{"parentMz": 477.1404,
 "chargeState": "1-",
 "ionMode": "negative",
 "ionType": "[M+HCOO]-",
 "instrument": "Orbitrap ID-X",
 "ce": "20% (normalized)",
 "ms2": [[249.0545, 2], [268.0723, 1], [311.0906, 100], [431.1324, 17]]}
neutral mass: 432.1420
formula: C22H24O9
np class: Polyketides > Polycyclic aromatic polyketides
smiles: c12c(ccc(O)c1OC)C(C1OC(CO)C(O)C(O)C1O)c1cc(C)cc(O)c1C2=O
name: Homonataloin B
main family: Asphodelaceae
